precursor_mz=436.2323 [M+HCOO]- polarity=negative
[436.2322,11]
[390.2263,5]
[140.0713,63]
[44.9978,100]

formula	C22H33NO5
fragments	390.2263 C22H32NO5-, 140.0713 C7H10NO2-, 44.9978 CHO2-
np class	Terpenoids > Sesquiterpenoids
groups	ester; lactone; amide
smiles	CC(=O)NC(C(=O)OC1CCC(C)(C)C2CC=C3C(=O)OCC3C12C)C(C)C
name	Berkedrimane A
instrument	Orbitrap ID-X
collision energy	NCE 15%
